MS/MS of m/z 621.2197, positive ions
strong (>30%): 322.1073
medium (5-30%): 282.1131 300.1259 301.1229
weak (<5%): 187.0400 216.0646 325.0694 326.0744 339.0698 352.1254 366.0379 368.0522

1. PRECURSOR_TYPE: [2M+Na]+
2. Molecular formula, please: C17H17NO4
3. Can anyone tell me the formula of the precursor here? C34H34N2NaO8+
4. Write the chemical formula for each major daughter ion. 282.1131 C17H16NO3+; 216.0646 C12H10NO3+; 187.0400 C11H7O3+
5. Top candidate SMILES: O=C(c1ccc(Oc2ccccc2)o1)N1CC(O)C2(CC2)C1
6. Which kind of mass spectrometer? Bruker timsTOF Pro 2
7. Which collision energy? 40 eV
8. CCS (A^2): 242.2
